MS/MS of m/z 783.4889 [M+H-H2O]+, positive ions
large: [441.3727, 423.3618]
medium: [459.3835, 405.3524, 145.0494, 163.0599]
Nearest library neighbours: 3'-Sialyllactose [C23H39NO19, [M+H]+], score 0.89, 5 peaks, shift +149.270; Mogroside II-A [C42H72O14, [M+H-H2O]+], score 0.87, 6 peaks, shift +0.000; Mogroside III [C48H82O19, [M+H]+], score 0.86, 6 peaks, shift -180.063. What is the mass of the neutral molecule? 800.4922. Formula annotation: C42H72O14. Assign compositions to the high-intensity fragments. 459.3835 C30H51O3+; 441.3727 C30H49O2+; 423.3618 C30H47O+; 405.3524 C30H45+; 145.0494 C6H9O4+. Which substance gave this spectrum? Mogroside II-A2. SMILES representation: CC(CCC(O)C(C)(C)O)C1CCC2(C)C3CC=C4C(CCC(OC5OC(COC6OC(CO)C(O)C(O)C6O)C(O)C(O)C5O)C4(C)C)C3(C)C(O)CC12C. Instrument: Orbitrap ID-X. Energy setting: NCE 15%.
